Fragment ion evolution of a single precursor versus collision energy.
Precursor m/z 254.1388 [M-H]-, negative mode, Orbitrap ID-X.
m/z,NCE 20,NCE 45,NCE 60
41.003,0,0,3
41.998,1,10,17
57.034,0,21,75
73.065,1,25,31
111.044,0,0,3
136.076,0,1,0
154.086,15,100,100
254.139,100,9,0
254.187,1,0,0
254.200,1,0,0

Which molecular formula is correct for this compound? C13H21NO4. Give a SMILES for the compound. CC(C)(C)OC(=O)N1CC2CCCC2(C(=O)O)C1.
